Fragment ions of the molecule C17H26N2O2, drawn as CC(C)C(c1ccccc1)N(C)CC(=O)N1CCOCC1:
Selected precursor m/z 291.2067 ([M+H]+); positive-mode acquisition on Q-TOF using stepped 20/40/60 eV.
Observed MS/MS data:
- Tall: 91.055 [C7H7+], 133.102 [C10H13+], 159.113 [C7H15N2O2+]
- Medium: 88.077 [C4H10NO+], 105.071 [C8H9+]
- Short: 291.208 [C17H27N2O2+]
